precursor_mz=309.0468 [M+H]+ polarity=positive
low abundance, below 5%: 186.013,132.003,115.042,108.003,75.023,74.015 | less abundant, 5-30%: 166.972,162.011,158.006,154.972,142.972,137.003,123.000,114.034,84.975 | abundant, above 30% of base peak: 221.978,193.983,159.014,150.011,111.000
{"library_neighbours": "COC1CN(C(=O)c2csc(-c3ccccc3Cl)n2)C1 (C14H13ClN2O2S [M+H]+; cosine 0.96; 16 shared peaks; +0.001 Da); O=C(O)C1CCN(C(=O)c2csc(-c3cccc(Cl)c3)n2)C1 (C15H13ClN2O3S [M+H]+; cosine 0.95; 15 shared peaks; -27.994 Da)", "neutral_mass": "308.0386", "formula": "C14H13ClN2O2S", "fragments": "221.978 C10H5ClNOS+, 193.983 C9H5ClNS+, 159.014 C9H5NS+, 158.006 C9H4NS+, 111.000 C6H4Cl+, 75.023 C6H3+", "groups": "amide; benzene ring; morpholine; thiazole; aryl chloride", "smiles": "O=C(c1csc(-c2cccc(Cl)c2)n1)N1CCOCC1", "instrument": "Bruker timsTOF Pro 2", "collision_energy": "60 eV", "ccs": "169.3"}
